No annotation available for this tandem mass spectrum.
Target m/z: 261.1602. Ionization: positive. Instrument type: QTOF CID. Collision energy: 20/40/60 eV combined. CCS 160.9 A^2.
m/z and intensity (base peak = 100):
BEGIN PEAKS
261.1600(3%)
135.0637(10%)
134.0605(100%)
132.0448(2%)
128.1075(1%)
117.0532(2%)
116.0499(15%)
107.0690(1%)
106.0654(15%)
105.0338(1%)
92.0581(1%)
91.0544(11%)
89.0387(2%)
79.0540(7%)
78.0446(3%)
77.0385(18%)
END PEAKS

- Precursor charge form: [M+H]+
- What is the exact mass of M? 260.1525
- Precursor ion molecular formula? C15H21N2O2+
- Assign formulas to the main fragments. 134.0605 C8H8NO+; 116.0499 C8H6N+; 106.0654 C7H8N+; 91.0544 C7H7+; 79.0540 C6H7+; 77.0385 C6H5+
- Write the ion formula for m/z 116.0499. C8H6N+
- Name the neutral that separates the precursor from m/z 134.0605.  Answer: C7H13NO
- Diagnostic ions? 77.0385 = phenyl
- Neutral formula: C15H20N2O2
- Double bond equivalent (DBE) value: 7
- Does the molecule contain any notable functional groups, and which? amide, aniline nitrogen, benzene ring, morpholine
- Structure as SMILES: CNc1ccccc1C(=O)N1CCOC2CCCC21
